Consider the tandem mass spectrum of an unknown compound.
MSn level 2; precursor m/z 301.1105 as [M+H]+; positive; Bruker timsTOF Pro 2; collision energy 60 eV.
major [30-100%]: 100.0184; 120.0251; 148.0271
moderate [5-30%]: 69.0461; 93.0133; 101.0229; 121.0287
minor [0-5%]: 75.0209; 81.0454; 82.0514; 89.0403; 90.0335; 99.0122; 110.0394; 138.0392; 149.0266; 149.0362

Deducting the [M+H]+ adduct from the precursor gives 301.1105 - 1.0073 = 300.1032 Da.
Searched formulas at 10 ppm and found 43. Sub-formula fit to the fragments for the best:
C12H14F2N4O3 -0.6 ppm, 100%
C13H18FN2O3P -2.3 ppm, 100%
C15H13FN4O2 +3.2 ppm, 100%
C12H17FN4O2S -8.0 ppm, 100%
C10H16N6O3S +9.2 ppm, 100%
No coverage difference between C15H13FN4O2 and C12H14F2N4O3 was observed; formula = C15H13FN4O2 (+3.2 ppm, RDBE 11).
Fragment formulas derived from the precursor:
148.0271 C7H4N2O2+, loss of C8H10FN2
120.0251 C7H3FN+, loss of C8H11N3O2
110.0394 C6H5FN+, loss of C9H9N3O2
100.0184 C7H2N+, loss of C8H12FN3O2
93.0133 C6H2F+, loss of C9H12N4O2
69.0461 C3H5N2+, loss of C12H9FN2O2
Interpreted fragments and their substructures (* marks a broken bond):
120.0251 *c1ccc(F)c(C#N)c1
100.0184 *c1ccc(*)c(C#N)c1
93.0133 *c1ccc(F)c(*)c1
69.0461 *n1cccn1
Final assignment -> 3-cyano-4-fluoro-N-[(1S,2R,3R)-3-hydroxy-2-(1H-pyrazol-1-yl)cyclobutyl]benzamide, C15H13FN4O2, N#Cc1cc(C(=O)NC2CC(O)C2n2cccn2)ccc1F
